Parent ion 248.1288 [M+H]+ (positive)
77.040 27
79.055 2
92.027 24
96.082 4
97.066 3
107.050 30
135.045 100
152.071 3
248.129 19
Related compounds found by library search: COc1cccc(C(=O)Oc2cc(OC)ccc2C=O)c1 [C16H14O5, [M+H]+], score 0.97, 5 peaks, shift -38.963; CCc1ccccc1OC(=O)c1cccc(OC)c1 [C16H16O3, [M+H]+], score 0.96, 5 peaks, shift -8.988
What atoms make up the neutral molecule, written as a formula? C14H17NO3
Key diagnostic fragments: 135.045 = methylenedioxybenzyl or methoxybenzoyl, 77.040 = phenyl
Structural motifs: amide, methoxy, benzene ring
Inferred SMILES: c1ccc(C(=O)NC2CCOC2C=C)cc1OC
What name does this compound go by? rac-N-[(2R,3S)-2-ethenyloxolan-3-yl]-3-methoxybenzamide
Instrument: Bruker timsTOF Pro 2
Energy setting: 20/40/60 eV combined
Collision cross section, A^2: 155.5
